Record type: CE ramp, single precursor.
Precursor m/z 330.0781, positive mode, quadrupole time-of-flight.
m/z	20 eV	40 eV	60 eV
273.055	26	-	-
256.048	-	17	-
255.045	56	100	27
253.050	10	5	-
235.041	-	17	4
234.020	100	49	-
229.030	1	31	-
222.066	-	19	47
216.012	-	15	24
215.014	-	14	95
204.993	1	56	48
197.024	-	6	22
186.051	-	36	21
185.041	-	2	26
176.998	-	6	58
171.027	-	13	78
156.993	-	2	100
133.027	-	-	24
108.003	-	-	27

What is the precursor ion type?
[M+H-NH3]+
Write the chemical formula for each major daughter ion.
273.055 C13H12F3OS+, 255.045 C13H10F3S+, 234.020 C9H7F3NOS+, 229.030 C11H8F3S+, 216.012 C11H6NO2S+, 215.014 C10H6F3S+, 204.993 C8H4F3OS+, 186.051 C9H7F3N+
Provide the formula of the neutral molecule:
C15H17F3N2O2S
Annotated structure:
NC(=O)CNC(=O)c1cc(C(F)(F)F)ccc1SC1CCCC1
